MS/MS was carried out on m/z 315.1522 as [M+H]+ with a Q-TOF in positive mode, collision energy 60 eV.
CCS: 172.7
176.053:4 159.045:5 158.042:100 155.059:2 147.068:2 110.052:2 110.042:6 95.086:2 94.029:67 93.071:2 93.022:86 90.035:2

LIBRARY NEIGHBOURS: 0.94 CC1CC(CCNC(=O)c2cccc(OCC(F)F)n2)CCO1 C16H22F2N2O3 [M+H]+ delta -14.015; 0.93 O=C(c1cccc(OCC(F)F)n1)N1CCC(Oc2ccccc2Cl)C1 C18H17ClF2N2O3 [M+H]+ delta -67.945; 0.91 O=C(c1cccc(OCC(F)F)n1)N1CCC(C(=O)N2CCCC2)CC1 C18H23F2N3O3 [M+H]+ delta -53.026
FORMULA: C15H20F2N2O3
FRAGMENTS: 158.042 C7H6F2NO+
GROUPS: amide; pyridine
NAME: 6-(2,2-difluoroethoxy)-N-(2,6-dimethyloxan-4-yl)pyridine-2-carboxamide
SMILES: CC1CC(NC(=O)c2cccc(OCC(F)F)n2)CC(C)O1
